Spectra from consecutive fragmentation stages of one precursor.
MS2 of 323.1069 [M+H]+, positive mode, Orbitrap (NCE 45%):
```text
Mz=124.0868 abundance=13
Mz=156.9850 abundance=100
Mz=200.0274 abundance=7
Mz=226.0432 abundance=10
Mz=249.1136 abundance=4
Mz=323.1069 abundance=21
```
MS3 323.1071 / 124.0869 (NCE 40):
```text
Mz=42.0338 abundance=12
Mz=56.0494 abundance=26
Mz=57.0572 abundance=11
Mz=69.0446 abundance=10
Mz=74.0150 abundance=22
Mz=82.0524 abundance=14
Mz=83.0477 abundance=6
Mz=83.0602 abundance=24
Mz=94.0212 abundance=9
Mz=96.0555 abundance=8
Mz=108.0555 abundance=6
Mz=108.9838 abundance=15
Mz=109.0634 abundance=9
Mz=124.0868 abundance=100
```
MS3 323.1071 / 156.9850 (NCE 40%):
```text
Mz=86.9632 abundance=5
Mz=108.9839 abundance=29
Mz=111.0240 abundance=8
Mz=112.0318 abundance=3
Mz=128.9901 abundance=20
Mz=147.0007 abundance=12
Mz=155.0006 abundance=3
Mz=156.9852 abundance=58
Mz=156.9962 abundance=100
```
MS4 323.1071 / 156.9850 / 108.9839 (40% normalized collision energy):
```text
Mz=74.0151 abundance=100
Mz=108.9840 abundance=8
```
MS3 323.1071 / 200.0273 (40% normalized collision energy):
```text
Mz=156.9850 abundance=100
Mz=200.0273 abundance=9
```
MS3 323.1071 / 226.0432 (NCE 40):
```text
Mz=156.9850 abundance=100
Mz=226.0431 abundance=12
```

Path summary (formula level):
C15H17ClFN4O+, minus C9H7ClFNO gives C6H10N3+
C15H17ClFN4O+, minus C8H14N4 gives C7H3ClFO+, minus CHFO gives C6H2Cl+
C15H17ClFN4O+, minus C6H9N3 gives C9H8ClFNO+
C15H17ClFN4O+, minus C4H7N3 gives C11H10ClFNO+
FORMULA: C15H16ClFN4O
SMILES: Cn1ccnc1N1CCN(C(=O)c2c(F)cccc2Cl)CC1
